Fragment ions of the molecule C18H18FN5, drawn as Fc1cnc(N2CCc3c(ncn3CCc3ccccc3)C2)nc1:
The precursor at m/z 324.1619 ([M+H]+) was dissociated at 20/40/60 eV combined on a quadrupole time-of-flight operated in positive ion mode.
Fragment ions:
324.163 100 C18H19FN5+
105.070 67 C8H9+
126.047 19 C5H5FN3+
77.039 13 C6H5+
79.054 13 C6H7+
199.124 12 C13H15N2+
103.055 11 C8H7+
95.061 4 C5H7N2+
99.036 2 C4H4FN2+
